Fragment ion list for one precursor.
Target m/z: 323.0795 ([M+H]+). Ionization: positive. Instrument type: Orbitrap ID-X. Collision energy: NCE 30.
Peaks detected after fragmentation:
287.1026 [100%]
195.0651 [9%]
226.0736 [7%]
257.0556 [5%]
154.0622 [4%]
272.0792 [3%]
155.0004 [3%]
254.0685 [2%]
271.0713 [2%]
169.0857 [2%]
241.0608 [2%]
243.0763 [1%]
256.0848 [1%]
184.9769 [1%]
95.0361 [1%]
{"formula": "C15H15ClN2O4", "smiles": "COc1cc(C(=O)Nc2cccc(Cl)n2)cc(OC)c1OC", "name": "N-(6-chloro-2-pyridinyl)-3,4,5-trimethoxybenzamide"}
